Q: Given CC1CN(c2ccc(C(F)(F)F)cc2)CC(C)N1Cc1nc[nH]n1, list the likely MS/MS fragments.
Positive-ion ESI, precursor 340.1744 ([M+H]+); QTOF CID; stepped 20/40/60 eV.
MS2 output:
#Peak m/z,norm. int. [%],Ion
82.040,4,C3H4N3+
139.098,13,C6H11N4+
145.026,3,C7H4F3+
172.037,4,C8H5F3N+
186.053,4,C9H7F3N+
188.069,37,C9H9F3N+
214.084,13,C11H11F3N+
241.095,15,C12H12F3N2+
242.106,5,
256.119,30,C13H15F3N2+
271.142,16,C14H18F3N2+
320.169,10,C16H20F2N5+
340.175,100,C16H21F3N5+
CCS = 181.5
